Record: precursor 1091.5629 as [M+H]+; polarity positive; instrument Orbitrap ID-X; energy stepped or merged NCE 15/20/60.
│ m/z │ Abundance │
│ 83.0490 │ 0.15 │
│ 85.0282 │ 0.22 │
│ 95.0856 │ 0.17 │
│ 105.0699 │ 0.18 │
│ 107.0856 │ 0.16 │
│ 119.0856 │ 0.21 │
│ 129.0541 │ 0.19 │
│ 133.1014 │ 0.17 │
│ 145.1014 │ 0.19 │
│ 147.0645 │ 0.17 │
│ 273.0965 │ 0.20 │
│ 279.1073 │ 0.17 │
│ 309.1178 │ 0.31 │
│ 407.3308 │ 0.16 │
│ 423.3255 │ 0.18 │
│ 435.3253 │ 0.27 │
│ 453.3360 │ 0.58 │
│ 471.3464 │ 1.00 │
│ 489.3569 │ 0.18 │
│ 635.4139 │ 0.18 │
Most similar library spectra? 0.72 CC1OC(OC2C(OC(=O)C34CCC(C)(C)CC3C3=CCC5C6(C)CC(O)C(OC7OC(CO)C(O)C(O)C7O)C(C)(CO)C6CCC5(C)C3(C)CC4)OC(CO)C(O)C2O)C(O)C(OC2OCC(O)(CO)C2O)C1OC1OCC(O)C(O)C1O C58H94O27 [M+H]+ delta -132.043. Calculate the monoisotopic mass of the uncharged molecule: 1090.5560. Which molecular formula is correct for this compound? C53H86O23. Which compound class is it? Prenol lipids. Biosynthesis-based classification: Terpenoids / Triterpenoids. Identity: Polygalasaponin F. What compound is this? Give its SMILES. CC1OC(OC2C(OC(=O)C34CCC(C)(C)CC3C3=CCC5C6(C)CC(O)C(OC7OC(CO)C(O)C(O)C7O)C(C)(CO)C6CCC5(C)C3(C)CC4)OC(CO)C(O)C2O)C(O)C(O)C1OC1OCC(O)C(O)C1O.
